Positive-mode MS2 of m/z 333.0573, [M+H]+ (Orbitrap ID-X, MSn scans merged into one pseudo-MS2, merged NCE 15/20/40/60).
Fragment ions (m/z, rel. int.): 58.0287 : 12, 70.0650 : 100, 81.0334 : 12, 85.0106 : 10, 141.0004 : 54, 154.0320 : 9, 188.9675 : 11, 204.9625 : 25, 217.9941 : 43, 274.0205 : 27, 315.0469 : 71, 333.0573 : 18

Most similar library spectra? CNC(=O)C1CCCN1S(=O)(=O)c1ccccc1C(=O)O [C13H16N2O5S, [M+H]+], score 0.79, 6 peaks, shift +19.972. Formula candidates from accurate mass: C12H16N2O5S2 (-0.1 ppm), C18H14F2S2 (-1.4 ppm), C11H3F3N10 (+1.8 ppm), C20H9FO4 (+4.6 ppm); 46 CHNOPSFCl formulas within 5 ppm. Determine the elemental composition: C12H16N2O5S2. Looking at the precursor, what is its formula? C12H17N2O5S2+. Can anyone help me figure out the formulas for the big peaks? 315.0469 C12H15N2O4S2+, 274.0205 C10H12NO4S2+, 217.9941 C7H8NO3S2+, 141.0004 C6H5O2S+, 70.0650 C4H8N+. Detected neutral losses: H2O (water) to 315.0469. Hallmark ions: 70.0650 = pyrrolinium (proline/pyrrolidine immonium). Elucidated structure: CNC(=O)C1CCCN1S(=O)(=O)c1c(C)csc1C(=O)O.
